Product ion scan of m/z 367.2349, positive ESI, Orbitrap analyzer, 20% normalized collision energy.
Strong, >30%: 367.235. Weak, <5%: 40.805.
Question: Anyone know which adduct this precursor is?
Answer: [M+H]+
Question: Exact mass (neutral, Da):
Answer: 366.2280
Question: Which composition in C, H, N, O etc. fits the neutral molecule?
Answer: C19H26N8
Question: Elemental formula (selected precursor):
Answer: C19H27N8+
